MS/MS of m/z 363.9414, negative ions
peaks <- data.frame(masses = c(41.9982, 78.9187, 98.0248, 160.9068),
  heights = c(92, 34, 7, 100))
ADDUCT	[M+Cl]-
NEUTRAL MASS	328.9721
FORMULA	C12H12BrNO3S
PRECURSOR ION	C12H12BrClNO3S-
FRAGMENTS	160.9068 C4H2BrS-, 98.0248 C4H4NO2-, 78.9187 Br-, 41.9982 CNO-
DIAGNOSTIC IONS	78.9187 = bromide; 41.9982 = cyanate
SMILES	CC(O)(CNC(=O)c1cc(Br)cs1)c1ccco1
INSTRUMENT	Orbitrap ID-X
COLLISION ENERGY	NCE 60%
